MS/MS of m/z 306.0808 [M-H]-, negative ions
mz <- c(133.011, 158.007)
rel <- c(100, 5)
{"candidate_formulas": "C15H17NO4S (+0.8 ppm), C9H20Cl2FN3O3 (+4.9 ppm), C7H13F4N5O4 (-7.5 ppm); 47 CHNOPSFCl formulas within 10 ppm", "formula": "C15H17NO4S", "precursor_ion": "C15H16NO4S-", "smiles": "COCC(C)(CC(=O)O)NC(=O)c1cc2ccccc2s1", "instrument": "Bruker timsTOF Pro 2", "collision_energy": "40 eV", "ccs": "175.5"}
